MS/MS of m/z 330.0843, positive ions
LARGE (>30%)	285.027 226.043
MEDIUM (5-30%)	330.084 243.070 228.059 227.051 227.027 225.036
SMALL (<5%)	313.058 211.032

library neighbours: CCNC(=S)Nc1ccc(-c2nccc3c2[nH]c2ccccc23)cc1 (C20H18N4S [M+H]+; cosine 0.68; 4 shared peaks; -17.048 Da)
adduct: [M+H]+
neutral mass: 329.0769
formula: C15H15N5S2
neutral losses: H3N (ammonia) to 313.058; C2H7N (dimethylamine or ethylamine) to 285.027
rdbe: 11
smiles: CCNC(=S)NNc1ncnc2scc(-c3ccccc3)c12
instrument: Orbitrap ID-X
collision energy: NCE 20/30/60 merged
